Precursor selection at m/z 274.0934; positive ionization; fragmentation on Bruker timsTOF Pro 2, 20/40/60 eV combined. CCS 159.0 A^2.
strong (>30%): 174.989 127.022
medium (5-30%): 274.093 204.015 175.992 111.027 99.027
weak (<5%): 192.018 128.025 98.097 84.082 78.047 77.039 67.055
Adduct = [M+H-H2O]+
Formula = C12H21NO3S2
Smiles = CCC(C)C(O)CNS(=O)(=O)c1cc(C)c(C)s1
Name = N-(2-hydroxy-3-methylpentyl)-4,5-dimethylthiophene-2-sulfonamide
